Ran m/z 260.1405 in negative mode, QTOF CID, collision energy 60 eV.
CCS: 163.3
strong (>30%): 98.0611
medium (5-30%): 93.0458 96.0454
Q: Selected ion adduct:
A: [M-H]-
Q: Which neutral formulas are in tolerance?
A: C14H19N3O2 (+0.2 ppm), C7H19N9S (-2.4 ppm), C11H20FN3O3 (-4.2 ppm), C7H16FN9O (+6.1 ppm); 9 CHNOPSFCl formulas within 10 ppm
Q: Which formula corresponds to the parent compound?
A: C14H19N3O2
Q: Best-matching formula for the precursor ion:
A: C14H18N3O2-
Q: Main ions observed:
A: 98.0611 C5H8NO-; 96.0454 C5H6NO-; 93.0458 C5H5N2-
Q: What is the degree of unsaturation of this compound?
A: 7
Q: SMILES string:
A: CC(CC(=O)Nc1cccnc1)N1CCCCC1=O
